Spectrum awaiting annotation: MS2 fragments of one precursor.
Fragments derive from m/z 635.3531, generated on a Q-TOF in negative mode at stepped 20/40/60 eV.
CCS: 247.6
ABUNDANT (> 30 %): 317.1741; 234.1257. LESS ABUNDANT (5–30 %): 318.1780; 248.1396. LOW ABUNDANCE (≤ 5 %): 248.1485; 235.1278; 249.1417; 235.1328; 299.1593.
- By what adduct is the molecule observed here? [2M-H]-
- Formula: C15H22N6O2
- Can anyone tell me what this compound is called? 1-(3-tert-butyl-1H-pyrazole-5-carbonyl)-3-[(1H-1,2,3-triazol-1-yl)methyl]pyrrolidin-3-ol
- Resolved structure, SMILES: c1cnnn1CC1(O)CCN(C(=O)c2cc(C(C)(C)C)n[nH]2)C1
